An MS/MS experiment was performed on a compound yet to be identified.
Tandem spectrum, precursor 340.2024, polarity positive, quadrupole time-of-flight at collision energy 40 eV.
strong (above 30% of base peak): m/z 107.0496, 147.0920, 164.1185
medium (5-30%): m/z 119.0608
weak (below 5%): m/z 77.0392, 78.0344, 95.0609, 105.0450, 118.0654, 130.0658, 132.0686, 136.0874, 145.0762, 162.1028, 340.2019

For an [M+H]+ ion, the uncharged species has mass 340.2024 - 1.0073 = 339.1951 Da.
Mass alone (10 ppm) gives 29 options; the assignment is C20H25N3O2, error +1.3 ppm, RDBE 10.
Here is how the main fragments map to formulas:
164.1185 C9H14N3+, loss of C11H12O2
147.0920 C9H11N2+, loss of C11H15NO2
132.0686 C8H8N2+, loss of C12H18NO2
119.0608 C7H7N2+, loss of C13H19NO2
107.0496 C7H7O+, loss of C13H19N3O; hydroxybenzyl
Annotation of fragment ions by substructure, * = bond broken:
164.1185 *NC1CCN(c2ccccn2)C1
147.0920 *C1CCN(c2ccccn2)C1
132.0686 *CCN(C*)c1ccccn1
107.0496 *Cc1ccc(O*)cc1
The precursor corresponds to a C20H25N3O2 species with structure CC(C)Oc1ccc(CC(=O)NC2CCN(c3ccccn3)C2)cc1.
Any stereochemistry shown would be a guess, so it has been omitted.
